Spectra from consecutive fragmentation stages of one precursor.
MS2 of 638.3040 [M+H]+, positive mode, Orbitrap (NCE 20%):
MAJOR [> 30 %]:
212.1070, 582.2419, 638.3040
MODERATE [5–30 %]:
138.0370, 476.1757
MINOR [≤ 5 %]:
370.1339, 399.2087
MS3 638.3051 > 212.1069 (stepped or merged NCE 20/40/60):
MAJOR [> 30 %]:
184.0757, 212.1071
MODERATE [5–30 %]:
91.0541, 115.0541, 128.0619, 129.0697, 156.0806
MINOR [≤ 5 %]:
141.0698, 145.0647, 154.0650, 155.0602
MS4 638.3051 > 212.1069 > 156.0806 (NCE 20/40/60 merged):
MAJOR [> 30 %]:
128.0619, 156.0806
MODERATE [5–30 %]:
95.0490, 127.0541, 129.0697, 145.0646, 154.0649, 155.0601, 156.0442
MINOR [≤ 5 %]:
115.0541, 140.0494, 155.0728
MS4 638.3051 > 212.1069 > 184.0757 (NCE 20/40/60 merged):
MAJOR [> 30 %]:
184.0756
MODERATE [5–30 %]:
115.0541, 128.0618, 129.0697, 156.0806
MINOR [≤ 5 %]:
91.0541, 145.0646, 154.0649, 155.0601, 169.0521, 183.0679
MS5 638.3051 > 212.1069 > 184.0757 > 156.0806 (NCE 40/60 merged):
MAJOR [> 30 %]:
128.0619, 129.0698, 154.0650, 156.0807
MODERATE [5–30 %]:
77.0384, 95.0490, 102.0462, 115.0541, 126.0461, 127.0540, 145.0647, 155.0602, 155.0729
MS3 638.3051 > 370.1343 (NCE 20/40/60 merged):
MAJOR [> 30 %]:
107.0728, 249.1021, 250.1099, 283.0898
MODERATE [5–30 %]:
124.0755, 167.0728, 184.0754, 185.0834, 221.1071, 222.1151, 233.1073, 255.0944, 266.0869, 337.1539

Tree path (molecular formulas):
C38H44N3O4S+ -(C24H30N2O3S)-> C14H14NO+ -(C3H4O)-> C11H10N+
C38H44N3O4S+ -(C24H30N2O3S)-> C14H14NO+ -(C2H4)-> C12H10NO+ -(CO)-> C11H10N+
1. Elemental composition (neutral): C38H43N3O4S
2. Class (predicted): Phenylpyridines
3. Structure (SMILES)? CCOc1ccc(-c2ccc(Cn3c(CC(C)(C)C(=O)O)c(SC(C)(C)C)c4cc(OCc5ccc(C)cn5)ccc43)cc2)cn1
4. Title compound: Fiboflapon
